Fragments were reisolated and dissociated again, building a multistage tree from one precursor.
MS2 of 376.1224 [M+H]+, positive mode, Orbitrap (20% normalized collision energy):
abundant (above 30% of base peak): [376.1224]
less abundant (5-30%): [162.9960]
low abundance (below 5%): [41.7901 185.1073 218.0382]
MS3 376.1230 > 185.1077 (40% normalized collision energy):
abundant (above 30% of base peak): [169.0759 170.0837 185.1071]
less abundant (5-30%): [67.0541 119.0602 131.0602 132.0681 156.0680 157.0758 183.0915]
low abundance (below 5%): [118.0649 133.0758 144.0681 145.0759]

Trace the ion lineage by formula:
C20H18N5OS+ -(C8H5N3OS)-> C12H13N2+
What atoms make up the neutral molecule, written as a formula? C20H17N5OS
Structure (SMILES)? O=C(c1ccc2nsnc2c1)N1CC(n2c(C3CC3)nc3ccccc32)C1
